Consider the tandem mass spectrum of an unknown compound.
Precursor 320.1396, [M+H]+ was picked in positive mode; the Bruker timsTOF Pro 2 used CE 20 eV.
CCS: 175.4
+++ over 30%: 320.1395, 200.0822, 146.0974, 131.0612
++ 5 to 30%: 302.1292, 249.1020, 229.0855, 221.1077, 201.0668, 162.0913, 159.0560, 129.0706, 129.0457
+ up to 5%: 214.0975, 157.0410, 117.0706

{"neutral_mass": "319.1321", "precursor_ion": "C19H18N3O2+", "formula": "C19H17N3O2", "groups": "amide, benzene ring, morpholine", "smiles": "O=C(c1cnc2ccccc2n1)N1CCOC(c2ccccc2)C1"}
